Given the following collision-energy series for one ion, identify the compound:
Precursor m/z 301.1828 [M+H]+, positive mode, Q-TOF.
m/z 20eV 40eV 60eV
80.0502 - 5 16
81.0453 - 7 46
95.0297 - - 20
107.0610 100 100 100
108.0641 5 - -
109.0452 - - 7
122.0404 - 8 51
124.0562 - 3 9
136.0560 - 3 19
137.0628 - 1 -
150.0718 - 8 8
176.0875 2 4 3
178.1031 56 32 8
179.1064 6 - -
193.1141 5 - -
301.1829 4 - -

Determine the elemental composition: C17H21FN4. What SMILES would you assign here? C=Cn1cc(CNC2CCCN(c3ccccc3F)C2)cn1. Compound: N-[(1-ethenyl-1H-pyrazol-4-yl)methyl]-1-(2-fluorophenyl)piperidin-3-amine.
